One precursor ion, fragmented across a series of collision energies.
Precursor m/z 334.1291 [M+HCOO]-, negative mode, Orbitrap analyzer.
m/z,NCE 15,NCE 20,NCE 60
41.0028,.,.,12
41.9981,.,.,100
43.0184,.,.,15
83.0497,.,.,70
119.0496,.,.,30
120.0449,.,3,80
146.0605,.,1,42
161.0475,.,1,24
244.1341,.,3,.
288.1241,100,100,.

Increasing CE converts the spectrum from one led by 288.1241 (C16H18NO4-) to one led by 41.9981 (CNO-).
Question: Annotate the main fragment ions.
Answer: 288.1241 C16H18NO4-; 161.0475 C9H7NO2-; 146.0605 C9H8NO-; 120.0449 C7H6NO-; 83.0497 C5H7O-; 43.0184 C2H3O-; 41.9981 CNO-; 41.0028 C2HO-
Question: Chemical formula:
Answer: C16H19NO4
Question: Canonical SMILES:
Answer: CCOC1CC2(C1)CC2NC(=O)c1cccc(C(=O)O)c1
